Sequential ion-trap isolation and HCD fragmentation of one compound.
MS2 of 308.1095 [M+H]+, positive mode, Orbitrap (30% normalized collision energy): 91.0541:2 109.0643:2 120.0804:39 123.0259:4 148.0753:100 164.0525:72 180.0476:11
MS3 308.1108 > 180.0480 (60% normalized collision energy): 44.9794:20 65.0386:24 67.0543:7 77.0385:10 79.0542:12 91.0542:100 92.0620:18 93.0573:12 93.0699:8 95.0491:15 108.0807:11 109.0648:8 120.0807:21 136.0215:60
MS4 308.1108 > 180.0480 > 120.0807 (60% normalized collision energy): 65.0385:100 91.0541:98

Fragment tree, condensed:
C19H18NOS+ -(C10H8)-> C9H10NOS+ -(COS)-> C8H10N+
{"formula": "C19H17NOS", "class": "Naphthalenes", "name": "tolnaftate", "smiles": "Cc1cccc(N(C)C(=S)Oc2ccc3ccccc3c2)c1"}
